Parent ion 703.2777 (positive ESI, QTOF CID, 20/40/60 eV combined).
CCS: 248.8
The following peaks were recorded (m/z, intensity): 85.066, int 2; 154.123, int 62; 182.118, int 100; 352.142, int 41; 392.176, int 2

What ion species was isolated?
[2M+H]+
Neutral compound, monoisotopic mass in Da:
351.1350
Formula:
C17H22ClN3O3
Formula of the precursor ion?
C34H45Cl2N6O6+
Major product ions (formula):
352.142 C17H23ClN3O3+; 182.118 C10H16NO2+; 154.123 C9H16NO+
Structure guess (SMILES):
CC(C)(C)C(=O)N1CCCC1C(=O)Nc1ccc(C(N)=O)c(Cl)c1
